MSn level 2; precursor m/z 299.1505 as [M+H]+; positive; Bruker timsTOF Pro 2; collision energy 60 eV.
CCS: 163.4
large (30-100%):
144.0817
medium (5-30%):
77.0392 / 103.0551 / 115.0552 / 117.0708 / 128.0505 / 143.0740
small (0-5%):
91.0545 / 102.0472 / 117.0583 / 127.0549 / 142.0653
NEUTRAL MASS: 298.1430
PRECURSOR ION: C16H19N4O2+
FRAGMENTS: 144.0817 C10H10N+, 143.0740 C10H9N+, 128.0505 C9H6N+
FORMULA: C16H18N4O2
SMILES: CC(NC(=O)CCc1cn(C)c2ccccc12)c1ncon1
NAME: 3-(1-methyl-1H-indol-3-yl)-N-[1-(1,2,4-oxadiazol-3-yl)ethyl]propanamide
